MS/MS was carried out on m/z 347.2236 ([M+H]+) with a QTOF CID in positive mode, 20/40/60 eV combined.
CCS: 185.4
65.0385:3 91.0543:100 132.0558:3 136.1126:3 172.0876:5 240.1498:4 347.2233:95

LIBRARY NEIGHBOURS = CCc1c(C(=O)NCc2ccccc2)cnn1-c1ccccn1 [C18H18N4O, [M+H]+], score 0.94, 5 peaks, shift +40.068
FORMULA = C22H26N4
FRAGMENTS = 240.1498 C15H18N3+; 172.0876 C10H10N3+; 136.1126 C9H14N+; 132.0558 C7H6N3+; 91.0543 C7H7+
SMILES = C1(C2CCN(Cc3ccccc3)CC2)CCCN1c1ccc(C#N)cn1
